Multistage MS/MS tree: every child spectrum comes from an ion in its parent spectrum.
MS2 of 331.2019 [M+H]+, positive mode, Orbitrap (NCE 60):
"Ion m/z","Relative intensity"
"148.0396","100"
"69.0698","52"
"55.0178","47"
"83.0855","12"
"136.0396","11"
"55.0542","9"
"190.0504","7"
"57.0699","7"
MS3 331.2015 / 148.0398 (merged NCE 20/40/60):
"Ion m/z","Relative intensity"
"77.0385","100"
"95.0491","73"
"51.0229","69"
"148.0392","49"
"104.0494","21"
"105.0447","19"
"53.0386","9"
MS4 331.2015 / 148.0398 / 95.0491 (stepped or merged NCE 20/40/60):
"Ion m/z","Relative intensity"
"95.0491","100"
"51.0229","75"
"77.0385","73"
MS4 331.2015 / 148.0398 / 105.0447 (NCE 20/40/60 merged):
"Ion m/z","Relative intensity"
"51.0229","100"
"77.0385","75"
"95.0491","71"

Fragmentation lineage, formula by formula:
C19H27N2O3+, minus C11H21NO gives C8H6NO2+
1. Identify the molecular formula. C19H26N2O3
2. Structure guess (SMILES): CC1CC(NC(=O)CCn2c(=O)oc3ccccc32)CC(C)(C)C1
